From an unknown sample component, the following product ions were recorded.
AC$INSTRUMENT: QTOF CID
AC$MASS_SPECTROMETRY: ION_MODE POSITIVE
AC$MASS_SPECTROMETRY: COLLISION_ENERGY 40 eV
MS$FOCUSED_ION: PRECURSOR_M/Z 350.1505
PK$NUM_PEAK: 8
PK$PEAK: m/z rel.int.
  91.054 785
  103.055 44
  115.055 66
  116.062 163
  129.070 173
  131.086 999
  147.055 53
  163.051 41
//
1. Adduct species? [M+H]+
2. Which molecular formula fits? C20H19N3O3
3. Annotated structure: c1c(OCC(=O)NC(c2ccccc2)C2CC2)cccc1-c1nnco1
